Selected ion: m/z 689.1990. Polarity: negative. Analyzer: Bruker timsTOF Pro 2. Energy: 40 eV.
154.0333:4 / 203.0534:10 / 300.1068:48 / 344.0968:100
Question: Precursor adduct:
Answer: [2M-H]-
Question: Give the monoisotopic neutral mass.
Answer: 345.1035
Question: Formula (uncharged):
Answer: C18H19NO4S
Question: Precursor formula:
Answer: C36H37N2O8S2-
Question: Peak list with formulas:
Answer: 344.0968 C18H18NO4S-, 300.1068 C17H18NO2S-, 203.0534 C12H11OS-, 154.0333 C7H8NOS-
Question: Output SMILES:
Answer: c1cc(OC)ccc1-c1cc(C(=O)N2CCCC2C(=O)O)sc1C
